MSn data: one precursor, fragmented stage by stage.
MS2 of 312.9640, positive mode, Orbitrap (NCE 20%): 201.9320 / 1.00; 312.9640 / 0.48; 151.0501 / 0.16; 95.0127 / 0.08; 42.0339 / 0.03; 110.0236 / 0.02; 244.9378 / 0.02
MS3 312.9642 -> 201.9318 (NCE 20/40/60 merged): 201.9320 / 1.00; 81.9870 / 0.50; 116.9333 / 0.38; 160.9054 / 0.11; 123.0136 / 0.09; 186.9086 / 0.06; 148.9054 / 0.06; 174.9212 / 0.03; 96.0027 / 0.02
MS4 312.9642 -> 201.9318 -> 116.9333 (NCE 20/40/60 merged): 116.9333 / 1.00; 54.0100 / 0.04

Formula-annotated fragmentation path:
C11H10BrN2O2S+ -(C5H5NO2)-> C6H5BrNS+
- Which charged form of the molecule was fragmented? [M+H]+
- What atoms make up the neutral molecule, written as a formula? C11H9BrN2O2S
- Canonical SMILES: Brc1ccc(C(C)=NNC(=O)c2ccco2)s1
